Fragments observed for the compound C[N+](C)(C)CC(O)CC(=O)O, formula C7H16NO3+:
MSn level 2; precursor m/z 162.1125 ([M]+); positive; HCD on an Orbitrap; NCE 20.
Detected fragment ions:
162.1124 | 100 (C7H16NO3+); 103.0387 | 29 (C4H7O3+); 102.0911 | 7 (C5H12NO+); 85.0281 | 6 (C4H5O2+); 84.0441 | 2 (C4H6NO+); 60.0806 | 26 (C3H10N+); 43.0177 | 3 (C2H3O+)
